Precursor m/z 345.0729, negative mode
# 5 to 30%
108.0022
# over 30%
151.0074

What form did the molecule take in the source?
[M-H]-
Formula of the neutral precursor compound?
C14H16F2N2O4S
Annotated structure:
O=c1[nH]c2cc(F)c(S(=O)(=O)N3CCCC(CCF)C3)cc2o1
Instrument:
Bruker timsTOF Pro 2
CE:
60 eV
CCS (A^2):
175.1
